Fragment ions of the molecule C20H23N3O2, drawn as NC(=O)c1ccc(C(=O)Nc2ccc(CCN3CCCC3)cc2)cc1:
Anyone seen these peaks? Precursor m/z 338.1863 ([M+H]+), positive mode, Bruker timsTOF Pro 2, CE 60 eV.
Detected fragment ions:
tall (> 30 %):
103.018 [C7H3O+] / 120.045 [C7H6NO+] / 148.040 [C8H6NO2+]
medium (5–30 %):
75.023 [C6H3+] / 92.050 [C6H6N+]
short (≤ 5 %):
74.016 [C6H2+] / 77.039 [C6H5+] / 105.033 [C7H5O+]
